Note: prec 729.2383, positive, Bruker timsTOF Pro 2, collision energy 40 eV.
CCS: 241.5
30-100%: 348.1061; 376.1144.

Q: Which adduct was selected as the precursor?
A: [2M+Na]+
Q: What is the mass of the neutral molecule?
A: 353.1236
Q: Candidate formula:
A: C16H15N7O3
